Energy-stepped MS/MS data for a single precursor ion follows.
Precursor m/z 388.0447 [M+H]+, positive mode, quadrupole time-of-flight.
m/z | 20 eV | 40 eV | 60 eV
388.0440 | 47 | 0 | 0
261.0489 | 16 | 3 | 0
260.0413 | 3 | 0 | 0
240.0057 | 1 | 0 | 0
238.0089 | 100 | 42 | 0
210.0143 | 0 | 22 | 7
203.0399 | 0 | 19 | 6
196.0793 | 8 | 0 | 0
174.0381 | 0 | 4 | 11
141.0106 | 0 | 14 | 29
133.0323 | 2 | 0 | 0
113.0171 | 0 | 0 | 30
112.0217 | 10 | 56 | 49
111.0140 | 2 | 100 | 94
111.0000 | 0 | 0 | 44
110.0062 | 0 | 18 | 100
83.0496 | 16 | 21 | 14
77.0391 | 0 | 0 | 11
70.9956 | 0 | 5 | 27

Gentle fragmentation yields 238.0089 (C11H9ClNOS+) as the main ion, while stronger fragmentation makes 110.0062 (C5H4NS+) the main ion.
{"fragments": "238.0089 C11H9ClNOS+, 210.0143 C10H9ClNS+, 174.0381 C10H8NS+, 141.0106 C7H6ClO+, 112.0217 C5H6NS+, 111.0140 C5H5NS+, 111.0000 C6H4Cl+, 110.0062 C5H4NS+", "formula": "C16H18ClNO4S2", "name": "2-[(4-chlorophenoxy)methyl]-4-{[(oxolan-3-yl)methanesulfonyl]methyl}-1,3-thiazole", "smiles": "O=S(=O)(Cc1csc(COc2ccc(Cl)cc2)n1)CC1CCOC1"}
